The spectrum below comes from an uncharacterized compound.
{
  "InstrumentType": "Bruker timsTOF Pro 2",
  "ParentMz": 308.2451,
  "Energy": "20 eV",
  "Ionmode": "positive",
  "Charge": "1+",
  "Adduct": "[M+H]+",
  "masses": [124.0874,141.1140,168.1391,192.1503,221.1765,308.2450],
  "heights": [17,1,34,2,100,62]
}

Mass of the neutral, [M+H]+ basis: 308.2451 - 1.0073 = 307.2378 Da
Neutral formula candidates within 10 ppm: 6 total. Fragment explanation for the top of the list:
C16H29N5O +2.0 ppm, 100%
C14H34N3O2P -3.4 ppm, 66%
C15H33NO5 +6.3 ppm, 65%
C16H29N5O accounts for the largest share of fragment intensity and is selected (+2.0 ppm, RDBE 5).
Fragment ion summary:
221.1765 C12H21N4+, loss of morpholine (C4H9NO)
168.1391 C10H18NO+, loss of C6H12N4
124.0874 C6H10N3+, loss of C10H20N2O
Final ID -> CCn1nc(C)c(CNC2CCCCC2N2CCOCC2)n1 | C16H29N5O
